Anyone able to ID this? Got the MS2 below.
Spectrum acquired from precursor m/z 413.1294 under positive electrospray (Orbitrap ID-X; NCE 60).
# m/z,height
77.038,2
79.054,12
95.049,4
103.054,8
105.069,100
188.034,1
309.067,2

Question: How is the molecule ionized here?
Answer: [M+H]+
Question: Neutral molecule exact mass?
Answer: 412.1223
Question: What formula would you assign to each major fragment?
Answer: 105.069 C8H9+; 103.054 C8H7+; 79.054 C6H7+
Question: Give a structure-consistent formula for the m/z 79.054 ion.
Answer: C6H7+
Question: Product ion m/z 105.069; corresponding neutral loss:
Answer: C17H9FN2O3
Question: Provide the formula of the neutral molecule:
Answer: C25H17FN2O3
Question: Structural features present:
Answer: benzene ring; pyrimidine; aryl fluoride
Question: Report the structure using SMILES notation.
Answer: O=c1c2ccccc2oc2nc(-c3ccccc3F)n(CCc3ccccc3)c(=O)c12
